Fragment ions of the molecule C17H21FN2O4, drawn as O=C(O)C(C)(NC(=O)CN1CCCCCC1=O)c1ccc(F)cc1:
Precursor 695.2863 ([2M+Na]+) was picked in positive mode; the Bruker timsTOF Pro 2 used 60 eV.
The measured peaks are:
mass_to_charge = { 126.091, 176.069, 193.095, 194.079 };
height = { 4, 50, 100, 66 };
ann = ["C7H12NO+", "", "C8H14N2NaO2+", "C8H13NNaO3+"]
Collision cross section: 254.2
